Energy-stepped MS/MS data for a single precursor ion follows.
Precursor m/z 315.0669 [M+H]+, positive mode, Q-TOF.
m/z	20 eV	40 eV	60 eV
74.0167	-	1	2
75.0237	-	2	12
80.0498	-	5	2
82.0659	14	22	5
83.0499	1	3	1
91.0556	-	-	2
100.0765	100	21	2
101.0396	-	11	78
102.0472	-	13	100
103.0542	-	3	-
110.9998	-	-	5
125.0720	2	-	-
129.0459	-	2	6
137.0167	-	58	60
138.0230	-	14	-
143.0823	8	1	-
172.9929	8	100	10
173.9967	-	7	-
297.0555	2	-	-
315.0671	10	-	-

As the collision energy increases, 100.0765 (C5H10NO+) gives way to 102.0472 (C8H6+) as the dominant ion.
{"fragments": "172.9929 C8H7Cl2+; 137.0167 C8H6Cl+; 102.0472 C8H6+; 101.0396 C8H5+; 100.0765 C5H10NO+; 82.0659 C5H8N+; 75.0237 C6H3+", "formula": "C14H16Cl2N2O2", "smiles": "C#CCC(CO)NC(=O)NC(C)c1cc(Cl)ccc1Cl", "name": "1-[(1R)-1-(2,5-dichlorophenyl)ethyl]-3-(1-hydroxypent-4-yn-2-yl)urea"}
